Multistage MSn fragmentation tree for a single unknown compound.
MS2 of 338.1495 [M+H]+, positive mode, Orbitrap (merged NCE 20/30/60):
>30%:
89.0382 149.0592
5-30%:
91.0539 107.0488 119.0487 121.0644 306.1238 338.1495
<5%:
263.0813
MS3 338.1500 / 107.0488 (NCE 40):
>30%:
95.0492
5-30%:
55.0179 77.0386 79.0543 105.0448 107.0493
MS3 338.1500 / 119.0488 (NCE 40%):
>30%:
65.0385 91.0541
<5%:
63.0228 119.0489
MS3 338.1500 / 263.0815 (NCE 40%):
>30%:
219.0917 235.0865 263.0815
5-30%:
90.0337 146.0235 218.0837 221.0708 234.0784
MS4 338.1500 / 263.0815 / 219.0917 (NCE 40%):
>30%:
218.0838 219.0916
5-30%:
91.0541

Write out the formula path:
C19H20N3O3+, minus C12H13N3O2 gives C7H7O+
C19H20N3O3+, minus C11H13N3O2 gives C8H7O+
C19H20N3O3+, minus C3H9NO gives C16H11N2O2+, minus CO2 gives C15H11N2+
FORMULA	C19H19N3O3
SMILES	COCc1cccc(C(=O)N(C)Cc2nc(=O)c3ccccc3[nH]2)c1
